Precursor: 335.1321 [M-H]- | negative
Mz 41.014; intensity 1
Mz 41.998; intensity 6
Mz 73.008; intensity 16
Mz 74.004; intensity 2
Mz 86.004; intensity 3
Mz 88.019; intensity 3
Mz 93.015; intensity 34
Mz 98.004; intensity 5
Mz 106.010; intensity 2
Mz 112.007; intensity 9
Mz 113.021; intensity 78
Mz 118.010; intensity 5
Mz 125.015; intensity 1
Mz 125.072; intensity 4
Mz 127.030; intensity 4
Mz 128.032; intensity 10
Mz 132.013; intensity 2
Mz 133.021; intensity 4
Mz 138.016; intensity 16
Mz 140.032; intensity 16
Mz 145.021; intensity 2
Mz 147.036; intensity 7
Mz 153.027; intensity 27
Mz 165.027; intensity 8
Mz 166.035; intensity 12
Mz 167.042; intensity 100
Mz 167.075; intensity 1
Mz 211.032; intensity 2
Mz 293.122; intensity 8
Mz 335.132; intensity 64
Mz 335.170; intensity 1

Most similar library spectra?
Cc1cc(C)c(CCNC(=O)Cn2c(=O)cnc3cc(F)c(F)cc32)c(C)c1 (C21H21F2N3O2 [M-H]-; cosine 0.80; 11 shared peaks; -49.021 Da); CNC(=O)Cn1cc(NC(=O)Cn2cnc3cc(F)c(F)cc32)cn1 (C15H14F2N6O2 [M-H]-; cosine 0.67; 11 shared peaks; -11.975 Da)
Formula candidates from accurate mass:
C16H18F2N4O2 (-1.2 ppm), C11H19ClF2N8 (+1.3 ppm), C15H22F2O6 (+2.8 ppm), C10H24Cl2F2N6 (-4.1 ppm), C9H23F3N6S2 (+4.8 ppm); 30 CHNOPSFCl formulas within 5 ppm
Neutral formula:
C16H18F2N4O2
Identify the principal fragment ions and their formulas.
167.042 C8H5F2N2-, 153.027 C7H3F2N2-, 138.016 C7H2F2N-
Is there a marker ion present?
41.998 = cyanate
Assigned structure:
CC(=O)N1CCC(NC(=O)Cn2cnc3cc(F)c(F)cc32)CC1
Instrument:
Orbitrap ID-X, MSn scans merged into one pseudo-MS2
Energy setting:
NCE 20/30/40/60 merged
